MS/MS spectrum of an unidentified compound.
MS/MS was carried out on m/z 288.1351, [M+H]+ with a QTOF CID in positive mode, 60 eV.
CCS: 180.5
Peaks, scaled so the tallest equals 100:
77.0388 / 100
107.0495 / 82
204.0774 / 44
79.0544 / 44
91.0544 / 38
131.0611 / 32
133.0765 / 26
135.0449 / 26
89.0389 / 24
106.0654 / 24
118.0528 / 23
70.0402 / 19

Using [M+H]+, the arithmetic 288.1351 - 1.0073 gives 287.1278 Da for M.
How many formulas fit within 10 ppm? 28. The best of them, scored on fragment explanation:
C8H17N9OS +0.5 ppm, 100%
C15H17N3O3 +2.9 ppm, 100%
C9H18N7O2P +6.5 ppm, 100%
C8H14FN9O2 +8.3 ppm, 100%
Fragment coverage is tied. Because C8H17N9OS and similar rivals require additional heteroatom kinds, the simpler C15H17N3O3 is chosen (+2.9 ppm; RDBE 9).
My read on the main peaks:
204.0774 C10H10N3O2+, loss of C5H8O
107.0495 C7H7O+, loss of C8H11N3O2
91.0544 C7H7+, loss of C8H11N3O3
79.0544 C6H7+, loss of C9H11N3O3
77.0388 C6H5+, loss of C9H13N3O3; phenyl
Fragment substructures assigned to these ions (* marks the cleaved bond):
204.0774 *OC(=O)c1ccc(-n2cncn2)c(C)c1
91.0544 *c1ccc(*)c(C)c1
The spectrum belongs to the C15H17N3O3 compound Cc1cc(C(=O)OCC2CCCO2)ccc1-n1cncn1.
